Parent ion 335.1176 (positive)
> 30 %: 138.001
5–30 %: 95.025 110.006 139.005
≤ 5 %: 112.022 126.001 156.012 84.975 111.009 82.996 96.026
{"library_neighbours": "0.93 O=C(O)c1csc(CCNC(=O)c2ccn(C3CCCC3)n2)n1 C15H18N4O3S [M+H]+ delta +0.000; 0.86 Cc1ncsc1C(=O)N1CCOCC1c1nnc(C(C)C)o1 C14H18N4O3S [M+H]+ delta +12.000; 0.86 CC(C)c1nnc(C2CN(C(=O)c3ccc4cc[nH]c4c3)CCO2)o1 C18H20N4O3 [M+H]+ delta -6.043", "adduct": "[M+H]+", "candidate_formulas": "C15H18N4O3S (+1.1 ppm), C8H24ClN6O2PS (-1.3 ppm), C12H16F6N2O2 (-3.8 ppm); 76 CHNOPSFCl formulas within 10 ppm", "formula": "C15H18N4O3S", "fragments": "138.001 C6H4NOS+; 110.006 C5H4NS+; 95.025 C4H3N2O+", "groups": "carboxylic acid; amide; pyrazole; thiazole", "name": "2-{2-[(1-cyclopentyl-1H-pyrazol-5-yl)formamido]ethyl}-1,3-thiazole-4-carboxylic acid", "smiles": "O=C(O)c1csc(CCNC(=O)c2ccnn2C2CCCC2)n1", "instrument": "Bruker timsTOF Pro 2", "collision_energy": "60 eV", "ccs": "178.3"}
